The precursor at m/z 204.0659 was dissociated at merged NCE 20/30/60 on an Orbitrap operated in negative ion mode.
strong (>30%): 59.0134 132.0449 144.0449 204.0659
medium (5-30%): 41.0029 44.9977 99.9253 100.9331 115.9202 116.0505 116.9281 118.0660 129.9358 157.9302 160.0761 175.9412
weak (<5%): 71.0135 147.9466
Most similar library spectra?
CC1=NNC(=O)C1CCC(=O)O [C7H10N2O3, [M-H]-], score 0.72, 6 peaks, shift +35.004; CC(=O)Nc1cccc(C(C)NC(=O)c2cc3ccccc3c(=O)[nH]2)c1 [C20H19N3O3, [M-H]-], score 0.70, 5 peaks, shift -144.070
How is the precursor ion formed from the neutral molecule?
[M-H]-
Give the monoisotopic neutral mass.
205.0739
Which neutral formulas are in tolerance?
C6H12ClN5O (+0.7 ppm), C5H12N5O2P (+1.5 ppm), C9H13F2NS (-2.4 ppm), C6H11F4NO2 (+2.9 ppm), C11H11NO3 (-3.5 ppm)
State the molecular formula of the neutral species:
C11H11NO3
What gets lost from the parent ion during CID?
C2H4O2 (acetic acid) to 144.0449
Diagnostic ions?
59.0134 = acetate or sugar cross-ring ion
Chemical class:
Organoheterocyclic compounds > Indoles and derivatives
Structure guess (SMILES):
c1cccc2c1NC(=O)C2CCC(=O)O
